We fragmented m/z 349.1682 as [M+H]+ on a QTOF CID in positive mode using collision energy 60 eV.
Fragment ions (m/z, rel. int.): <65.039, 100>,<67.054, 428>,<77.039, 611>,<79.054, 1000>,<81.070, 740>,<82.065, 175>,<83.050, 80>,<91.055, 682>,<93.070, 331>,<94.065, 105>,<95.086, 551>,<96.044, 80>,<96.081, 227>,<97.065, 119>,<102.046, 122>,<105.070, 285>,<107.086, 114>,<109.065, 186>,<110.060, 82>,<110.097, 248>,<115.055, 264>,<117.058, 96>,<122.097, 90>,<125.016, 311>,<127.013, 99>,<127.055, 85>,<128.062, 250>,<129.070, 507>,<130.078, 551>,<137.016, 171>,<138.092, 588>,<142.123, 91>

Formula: C19H25ClN2O2
Groups: urea, benzene ring, pyrrolidine, aryl chloride
Name: N-{[1-(3-chlorophenyl)cyclopropyl]methyl}-8-oxa-2-azaspiro[4.5]decane-2-carboxamide
Smiles: O=C(NCC1(c2cccc(Cl)c2)CC1)N1CCC2(CCOCC2)C1
